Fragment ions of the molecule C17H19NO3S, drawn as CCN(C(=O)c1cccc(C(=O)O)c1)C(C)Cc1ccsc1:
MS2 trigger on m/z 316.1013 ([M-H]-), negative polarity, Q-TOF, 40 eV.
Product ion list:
# strong [30-100%]
199.023,201.038
# medium [5-30%]
77.040,122.991,123.027,148.077,167.051,173.043,186.014,194.065
# weak [0-5%]
172.035,183.027
Collision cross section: 177.6
